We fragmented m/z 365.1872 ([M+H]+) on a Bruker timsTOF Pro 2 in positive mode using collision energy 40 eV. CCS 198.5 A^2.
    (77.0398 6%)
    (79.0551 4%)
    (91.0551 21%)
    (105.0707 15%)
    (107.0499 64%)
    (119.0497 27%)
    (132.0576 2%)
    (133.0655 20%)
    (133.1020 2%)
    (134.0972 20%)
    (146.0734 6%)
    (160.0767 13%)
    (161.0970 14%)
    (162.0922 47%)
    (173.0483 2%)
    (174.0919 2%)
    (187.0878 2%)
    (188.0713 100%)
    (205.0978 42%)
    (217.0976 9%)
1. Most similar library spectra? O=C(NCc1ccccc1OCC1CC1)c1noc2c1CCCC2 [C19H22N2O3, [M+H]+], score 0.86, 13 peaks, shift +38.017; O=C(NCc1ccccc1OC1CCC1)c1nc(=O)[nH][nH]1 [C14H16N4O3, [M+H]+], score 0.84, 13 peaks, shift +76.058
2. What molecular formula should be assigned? C22H24N2O3
3. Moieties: amide; lactam; benzene ring
4. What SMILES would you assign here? CC1(C)C(=O)Nc2cc(C(=O)NCc3ccccc3OCC3CC3)ccc21
